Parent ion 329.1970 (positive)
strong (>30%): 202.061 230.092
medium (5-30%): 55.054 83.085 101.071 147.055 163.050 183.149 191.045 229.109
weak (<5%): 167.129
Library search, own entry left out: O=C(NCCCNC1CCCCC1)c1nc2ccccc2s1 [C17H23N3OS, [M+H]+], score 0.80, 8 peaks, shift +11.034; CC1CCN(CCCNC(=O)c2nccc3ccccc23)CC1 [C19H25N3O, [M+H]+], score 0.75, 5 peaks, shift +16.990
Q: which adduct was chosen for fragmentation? [M+H]+
What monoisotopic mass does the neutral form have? 328.1899
Formula: C18H24N4O2
Determine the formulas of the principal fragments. 230.092 C12H12N3O2+; 229.109 C12H13N4O+; 202.061 C10H8N3O2+
What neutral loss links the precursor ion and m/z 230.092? C6H13N
Structural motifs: amide, secondary amine, benzene ring, pyrimidine
Please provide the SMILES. O=C(NCCCNC1CCCCC1)c1nc(=O)c2ccccc2[nH]1
Known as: N-[3-(cyclohexylamino)propyl]-4-oxo-3,4-dihydroquinazoline-2-carboxamide
MS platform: Orbitrap ID-X
CE: NCE 45
